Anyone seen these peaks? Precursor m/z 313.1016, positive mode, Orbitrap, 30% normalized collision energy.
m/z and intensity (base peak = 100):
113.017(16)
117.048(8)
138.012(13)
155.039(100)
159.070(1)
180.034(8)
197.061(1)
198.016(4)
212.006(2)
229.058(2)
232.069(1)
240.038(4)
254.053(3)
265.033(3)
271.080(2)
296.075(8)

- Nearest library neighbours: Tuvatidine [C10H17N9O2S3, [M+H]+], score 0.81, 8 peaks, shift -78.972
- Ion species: [M+H]+
- Anyone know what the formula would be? C10H16N8S2
- Which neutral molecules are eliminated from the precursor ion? H3N (ammonia) to 296.075
- Predicted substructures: nitrile; guanidine; thioether; thiazole
- SMILES: CN=C(NC#N)NCCSCc1csc(N=C(N)N)n1
- Molecule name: Tiotidine
